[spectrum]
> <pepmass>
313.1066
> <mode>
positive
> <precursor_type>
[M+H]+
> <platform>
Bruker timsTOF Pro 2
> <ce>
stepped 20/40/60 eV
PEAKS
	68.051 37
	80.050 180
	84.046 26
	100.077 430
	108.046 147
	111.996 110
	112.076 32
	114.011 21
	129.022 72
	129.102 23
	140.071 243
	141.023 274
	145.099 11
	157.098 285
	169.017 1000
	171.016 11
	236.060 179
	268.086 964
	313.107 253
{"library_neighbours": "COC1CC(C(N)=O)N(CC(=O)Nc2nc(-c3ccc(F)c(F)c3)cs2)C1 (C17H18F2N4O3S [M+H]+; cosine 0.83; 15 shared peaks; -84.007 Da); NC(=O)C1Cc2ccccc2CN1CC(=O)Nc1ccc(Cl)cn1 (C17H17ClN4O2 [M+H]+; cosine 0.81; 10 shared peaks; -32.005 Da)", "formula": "C13H17ClN4O3", "smiles": "COC1CC(C(N)=O)N(CC(=O)Nc2ccc(Cl)cn2)C1"}
